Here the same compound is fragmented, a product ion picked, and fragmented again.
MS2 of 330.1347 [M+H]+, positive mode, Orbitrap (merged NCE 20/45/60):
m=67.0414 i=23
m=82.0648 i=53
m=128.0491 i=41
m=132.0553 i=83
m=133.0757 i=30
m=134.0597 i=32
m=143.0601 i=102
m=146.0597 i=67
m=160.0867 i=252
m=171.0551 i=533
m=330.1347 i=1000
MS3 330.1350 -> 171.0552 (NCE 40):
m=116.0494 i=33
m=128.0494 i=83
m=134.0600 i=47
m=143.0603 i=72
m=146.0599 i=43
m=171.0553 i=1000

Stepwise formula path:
C19H16N5O+ -(C9H9N3)-> C10H7N2O+
Deduce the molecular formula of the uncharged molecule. C19H15N5O
Putative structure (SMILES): O=C(Nc1cccc2ncccc12)c1ccc2nc(C3CC3)cn2n1
